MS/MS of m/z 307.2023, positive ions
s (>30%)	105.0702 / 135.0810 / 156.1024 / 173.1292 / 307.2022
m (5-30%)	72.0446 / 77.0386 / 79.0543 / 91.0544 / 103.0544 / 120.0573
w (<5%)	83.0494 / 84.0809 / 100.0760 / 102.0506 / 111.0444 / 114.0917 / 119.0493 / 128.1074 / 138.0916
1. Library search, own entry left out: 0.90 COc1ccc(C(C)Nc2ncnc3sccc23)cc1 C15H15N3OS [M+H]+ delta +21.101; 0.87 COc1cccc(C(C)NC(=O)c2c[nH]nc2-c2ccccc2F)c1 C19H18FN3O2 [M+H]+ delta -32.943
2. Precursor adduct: [M+H]+
3. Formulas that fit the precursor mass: C10H26N8OS (0.0 ppm), C17H26N2O3 (+2.2 ppm), C17H26F4 (-6.7 ppm); 14 CHNOPSFCl formulas within 10 ppm
4. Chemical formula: C17H26N2O3
5. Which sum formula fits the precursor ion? C17H27N2O3+
6. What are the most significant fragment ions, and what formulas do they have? 173.1292 C8H17N2O2+; 156.1024 C8H14NO2+; 135.0810 C9H11O+; 105.0702 C8H9+; 103.0544 C8H7+
7. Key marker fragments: 91.0544 = benzyl/tropylium; 77.0386 = phenyl
8. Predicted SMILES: COc1cccc(C(C)NCC2CCC(C(=O)N(C)C)O2)c1
9. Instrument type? Bruker timsTOF Pro 2
10. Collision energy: stepped 20/40/60 eV
11. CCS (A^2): 174.6
